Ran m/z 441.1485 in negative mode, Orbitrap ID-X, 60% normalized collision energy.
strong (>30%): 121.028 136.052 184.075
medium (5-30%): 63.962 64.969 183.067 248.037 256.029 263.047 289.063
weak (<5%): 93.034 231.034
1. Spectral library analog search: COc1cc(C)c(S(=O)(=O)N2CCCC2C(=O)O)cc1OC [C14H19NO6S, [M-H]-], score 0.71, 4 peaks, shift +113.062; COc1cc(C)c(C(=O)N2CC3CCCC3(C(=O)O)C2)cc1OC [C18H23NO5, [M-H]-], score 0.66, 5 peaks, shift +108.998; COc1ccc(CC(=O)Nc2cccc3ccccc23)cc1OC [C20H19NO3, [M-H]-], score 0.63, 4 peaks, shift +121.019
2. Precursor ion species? [M-H]-
3. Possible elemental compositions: C26H22F4O2 (+0.4 ppm), C23H26N2O5S (-1.1 ppm), C20H28Cl2N4O3 (+4.4 ppm); 124 CHNOPSFCl formulas within 5 ppm
4. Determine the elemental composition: C23H26N2O5S
5. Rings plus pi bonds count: 12
6. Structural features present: methoxy; sulfonamide; benzene ring; pyridine
7. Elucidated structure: COc1ccc(CC(C)NS(=O)(=O)c2cc3c4c(c2)c(C)cc(=O)n4CC3)cc1OC
